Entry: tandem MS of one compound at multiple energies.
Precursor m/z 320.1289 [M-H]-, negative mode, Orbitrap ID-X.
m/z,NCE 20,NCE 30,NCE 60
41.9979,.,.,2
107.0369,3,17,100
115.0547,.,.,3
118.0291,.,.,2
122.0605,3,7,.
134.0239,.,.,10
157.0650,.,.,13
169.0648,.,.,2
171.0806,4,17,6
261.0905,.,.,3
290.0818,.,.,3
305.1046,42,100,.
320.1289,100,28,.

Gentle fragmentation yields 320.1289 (C20H18NO3-) as the main ion, while stronger fragmentation makes 107.0369 (C6H5NO-) the main ion.
{"fragments": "305.1046 C19H15NO3-; 171.0806 C12H11O-; 157.0650 C11H9O-; 134.0239 C7H4NO2-; 107.0369 C6H5NO-", "formula": "C20H19NO3", "smiles": "CCc1oc(-c2ccccc2)cc1C(=O)Nc1ccc(OC)cc1"}
